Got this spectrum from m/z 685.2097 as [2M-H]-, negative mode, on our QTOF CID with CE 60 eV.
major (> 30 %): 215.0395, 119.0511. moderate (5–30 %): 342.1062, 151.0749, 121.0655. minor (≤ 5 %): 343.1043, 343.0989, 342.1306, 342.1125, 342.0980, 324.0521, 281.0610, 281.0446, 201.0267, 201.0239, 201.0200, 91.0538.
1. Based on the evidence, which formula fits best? C15H21NO6S
2. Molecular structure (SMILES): COCc1ccc(OC)c(S(=O)(=O)N2CCCCC2C(=O)O)c1
